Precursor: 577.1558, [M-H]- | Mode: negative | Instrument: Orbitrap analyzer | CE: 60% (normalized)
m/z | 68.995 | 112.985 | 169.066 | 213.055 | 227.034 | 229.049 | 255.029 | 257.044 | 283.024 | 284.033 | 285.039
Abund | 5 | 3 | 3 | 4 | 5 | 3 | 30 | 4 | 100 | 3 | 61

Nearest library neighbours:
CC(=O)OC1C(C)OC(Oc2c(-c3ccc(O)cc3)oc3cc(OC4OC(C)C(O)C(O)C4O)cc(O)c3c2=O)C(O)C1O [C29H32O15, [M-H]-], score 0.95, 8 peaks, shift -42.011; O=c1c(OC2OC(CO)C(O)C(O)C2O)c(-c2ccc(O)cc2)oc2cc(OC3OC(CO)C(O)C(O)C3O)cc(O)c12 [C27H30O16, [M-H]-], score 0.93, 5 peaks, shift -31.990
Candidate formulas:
C18H33Cl2F5N6O3S (-0.2 ppm), C27H30O14 (-0.8 ppm), C16H35Cl2F3N8O3S2 (+4.9 ppm); 404 CHNOPSFCl formulas within 5 ppm
Top-ranked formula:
C27H30O14
What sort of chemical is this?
Phenylpropanoids and polyketides > Flavonoids > Flavonoid glycosides
Predicted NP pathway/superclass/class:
Shikimates and Phenylpropanoids; Flavonoids; Flavonols
Enter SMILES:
CC1OC(Oc2cc(O)c3c(=O)c(OC4OC(C)C(O)C(O)C4O)c(-c4ccc(O)cc4)oc3c2)C(O)C(O)C1O
Exam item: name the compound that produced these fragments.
Kaempferitrin
Organisms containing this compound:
Arabidopsis thaliana, Chenopodiastrum murale, Justicia spicigera, Humulus lupulus and others
